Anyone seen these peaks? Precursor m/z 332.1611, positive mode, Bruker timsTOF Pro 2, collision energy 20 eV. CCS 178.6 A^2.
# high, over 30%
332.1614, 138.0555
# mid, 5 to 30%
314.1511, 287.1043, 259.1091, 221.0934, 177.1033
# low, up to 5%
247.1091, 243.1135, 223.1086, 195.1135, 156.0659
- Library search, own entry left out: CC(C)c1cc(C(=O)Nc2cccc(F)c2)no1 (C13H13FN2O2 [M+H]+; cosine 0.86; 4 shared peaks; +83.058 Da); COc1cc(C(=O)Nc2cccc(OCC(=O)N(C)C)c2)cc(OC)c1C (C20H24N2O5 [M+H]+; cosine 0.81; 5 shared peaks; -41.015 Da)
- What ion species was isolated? [M+H]+
- Formulas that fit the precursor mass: C17H21N3O4 (+1.9 ppm), C15H26NO5P (-3.1 ppm), C14H22F5NO2 (-9.8 ppm); 44 CHNOPSFCl formulas within 10 ppm
- Give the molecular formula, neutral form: C17H21N3O4
- Note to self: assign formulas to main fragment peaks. 314.1511 C17H20N3O3+, 287.1043 C15H15N2O4+, 259.1091 C14H15N2O3+, 221.0934 C11H13N2O3+, 177.1033 C10H13N2O+, 138.0555 C7H8NO2+
- Structure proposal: CCNC(=O)COc1cccc(NC(=O)c2ncoc2C(C)C)c1
- Exam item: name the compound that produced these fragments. N-{3-[(ethylcarbamoyl)methoxy]phenyl}-5-(propan-2-yl)-1,3-oxazole-4-carboxamide
